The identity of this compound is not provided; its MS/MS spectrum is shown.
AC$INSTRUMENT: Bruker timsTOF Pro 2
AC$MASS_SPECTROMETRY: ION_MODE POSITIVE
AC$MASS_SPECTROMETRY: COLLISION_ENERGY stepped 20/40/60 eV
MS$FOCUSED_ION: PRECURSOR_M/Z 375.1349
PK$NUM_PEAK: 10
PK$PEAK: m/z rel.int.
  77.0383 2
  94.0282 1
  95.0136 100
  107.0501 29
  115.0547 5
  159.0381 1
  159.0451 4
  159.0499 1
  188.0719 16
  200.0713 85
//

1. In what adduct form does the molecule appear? [M+H]+
2. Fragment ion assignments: 200.0713 C12H10NO2+; 188.0719 C11H10NO2+; 159.0451 C10H7O2+; 115.0547 C9H7+; 107.0501 C7H7O+; 95.0136 C5H3O2+
3. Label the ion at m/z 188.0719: C11H10NO2+
4. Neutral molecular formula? C22H18N2O4
5. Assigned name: N-{[4-(furan-2-amido)phenyl]methyl}-2H-chromene-3-carboxamide
6. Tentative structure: c1cccc2c1OCC(C(=O)NCc1ccc(NC(=O)c3ccco3)cc1)=C2
